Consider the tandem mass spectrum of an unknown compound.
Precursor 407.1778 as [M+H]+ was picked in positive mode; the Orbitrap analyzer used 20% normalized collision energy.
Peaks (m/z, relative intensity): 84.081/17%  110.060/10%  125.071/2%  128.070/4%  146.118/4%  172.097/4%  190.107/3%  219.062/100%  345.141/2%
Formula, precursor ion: C21H25F2N2O4+. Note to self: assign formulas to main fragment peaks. 219.062 C13H9F2O+, 146.118 C7H16NO2+, 128.070 C6H10NO2+, 110.060 C6H8NO+, 84.081 C5H10N+. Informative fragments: 84.081 = tetrahydropyridinium (piperidine type). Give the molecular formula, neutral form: C21H24F2N2O4. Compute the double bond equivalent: 10. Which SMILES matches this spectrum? c1cccc(F)c1Oc1ccc(CNC(=O)N2CCC(OCCO)CC2)cc1F.
